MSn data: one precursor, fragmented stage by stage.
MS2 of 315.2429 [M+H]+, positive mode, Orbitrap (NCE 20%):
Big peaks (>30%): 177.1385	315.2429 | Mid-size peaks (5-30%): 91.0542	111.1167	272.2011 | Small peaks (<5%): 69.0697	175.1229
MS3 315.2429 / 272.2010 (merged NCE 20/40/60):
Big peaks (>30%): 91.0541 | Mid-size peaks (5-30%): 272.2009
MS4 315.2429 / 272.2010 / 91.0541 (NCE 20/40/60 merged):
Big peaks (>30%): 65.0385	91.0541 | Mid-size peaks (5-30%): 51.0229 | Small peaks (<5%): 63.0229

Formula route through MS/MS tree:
C20H31N2O+, minus C2H5N gives C18H26NO+, minus C11H19NO gives C7H7+
formula: C20H30N2O
smiles: CCC1CCC(C(=O)N2CCN(Cc3ccccc3)CC2)CC1
